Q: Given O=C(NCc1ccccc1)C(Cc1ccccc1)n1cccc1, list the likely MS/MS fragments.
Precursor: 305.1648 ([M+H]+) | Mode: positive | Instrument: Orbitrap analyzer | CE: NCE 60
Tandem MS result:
91.0538,"100"
168.0807,"13"
170.0964,"9"
153.0696,"4"
65.0382,"3"
128.0617,"2"
155.0727,"2"
143.0853,"2"
